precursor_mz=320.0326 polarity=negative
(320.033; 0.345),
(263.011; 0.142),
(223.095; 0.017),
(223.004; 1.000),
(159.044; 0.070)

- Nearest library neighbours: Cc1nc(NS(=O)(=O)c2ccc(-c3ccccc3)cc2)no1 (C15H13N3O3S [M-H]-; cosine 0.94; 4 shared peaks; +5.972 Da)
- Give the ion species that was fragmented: [M-H]-
- Neutral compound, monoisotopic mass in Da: 321.0395
- Which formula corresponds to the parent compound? C11H10F3N3O3S
- Ion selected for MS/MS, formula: C11H9F3N3O3S-
- Identify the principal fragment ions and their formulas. 223.004 C8H6F3O2S-; 159.044 C8H6F3-
- What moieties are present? sulfonamide; benzene ring; trifluoromethyl
- Name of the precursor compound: 4-methyl-N-(5-methyl-1,2,4-oxadiazol-3-yl)-3-(trifluoromethyl)benzene-1-sulfonamide
- Translate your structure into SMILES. Cc1nc(NS(=O)(=O)c2ccc(C)c(C(F)(F)F)c2)no1
- MS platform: Bruker timsTOF Pro 2
- Energy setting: 20 eV
- CCS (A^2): 165.5
